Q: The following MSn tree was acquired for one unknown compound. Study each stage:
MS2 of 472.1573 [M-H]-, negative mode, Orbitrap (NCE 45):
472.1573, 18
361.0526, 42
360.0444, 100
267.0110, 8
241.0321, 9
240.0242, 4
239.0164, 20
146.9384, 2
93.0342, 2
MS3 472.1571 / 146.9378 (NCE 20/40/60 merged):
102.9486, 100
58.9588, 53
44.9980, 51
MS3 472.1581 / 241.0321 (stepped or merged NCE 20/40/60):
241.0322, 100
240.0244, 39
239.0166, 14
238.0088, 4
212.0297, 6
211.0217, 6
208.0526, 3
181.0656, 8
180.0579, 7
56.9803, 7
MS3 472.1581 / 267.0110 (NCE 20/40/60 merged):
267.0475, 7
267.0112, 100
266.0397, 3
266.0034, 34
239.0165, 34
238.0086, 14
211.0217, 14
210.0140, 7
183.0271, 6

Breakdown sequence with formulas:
C28H26NO4S-, minus C14H17NO2 gives C14H9O2S-
C28H26NO4S-, minus C13H19NO gives C15H7O3S-
Formula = C28H27NO4S
Smiles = O=C(c1ccc(OCCN2CCCCC2)cc1)c1c(-c2ccc(O)cc2)sc2cc(O)ccc12
Name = raloxifene
